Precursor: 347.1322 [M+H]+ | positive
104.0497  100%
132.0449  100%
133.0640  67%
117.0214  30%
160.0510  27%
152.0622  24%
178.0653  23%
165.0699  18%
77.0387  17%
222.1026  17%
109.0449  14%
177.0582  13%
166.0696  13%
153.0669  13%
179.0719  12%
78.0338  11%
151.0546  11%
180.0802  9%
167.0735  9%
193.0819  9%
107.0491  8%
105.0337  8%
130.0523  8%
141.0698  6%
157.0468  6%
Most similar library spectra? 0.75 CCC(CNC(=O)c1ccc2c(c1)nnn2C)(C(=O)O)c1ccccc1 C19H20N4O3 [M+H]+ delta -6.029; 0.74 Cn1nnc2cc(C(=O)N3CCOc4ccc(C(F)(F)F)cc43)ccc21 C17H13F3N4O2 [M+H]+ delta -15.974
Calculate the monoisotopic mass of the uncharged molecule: 346.1241
Determine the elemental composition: C17H16F2N4O2
Q: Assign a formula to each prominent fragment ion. 160.0510 C8H6N3O+; 133.0640 C9H9O+; 132.0449 C8H6NO+; 104.0497 C7H6N+; 77.0387 C6H5+
Structure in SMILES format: CN(Cc1cccc(OC(F)F)c1)C(=O)c1ccc2c(c1)nnn2C
MS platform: Bruker timsTOF Pro 2
CE: 60 eV
Collision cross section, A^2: 172.4
